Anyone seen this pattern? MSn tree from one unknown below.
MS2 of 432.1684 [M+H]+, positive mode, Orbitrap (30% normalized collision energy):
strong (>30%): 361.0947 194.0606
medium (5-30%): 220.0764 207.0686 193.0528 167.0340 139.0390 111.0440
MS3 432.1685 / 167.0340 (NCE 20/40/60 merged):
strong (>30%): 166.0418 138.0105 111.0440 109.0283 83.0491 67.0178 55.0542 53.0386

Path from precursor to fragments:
C22H27ClN3O4+, minus C14H20ClN3 gives C8H7O4+
Q: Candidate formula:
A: C22H26ClN3O4
Q: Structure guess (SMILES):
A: O=C(COc1coc(CN2CCN(c3cccc(Cl)c3)CC2)cc1=O)N1CCCC1
